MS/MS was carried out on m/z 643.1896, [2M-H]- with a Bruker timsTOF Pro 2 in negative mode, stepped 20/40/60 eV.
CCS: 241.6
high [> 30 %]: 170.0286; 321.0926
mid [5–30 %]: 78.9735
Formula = C15H18N2O4S
Precursor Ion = C30H35N4O8S2-
Fragments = 170.0286 C7H8NO2S-; 78.9735 HNO2S-
Smiles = c1(C)oc(C)cc1C(=O)NCCc1ccc(S(N)(=O)=O)cc1
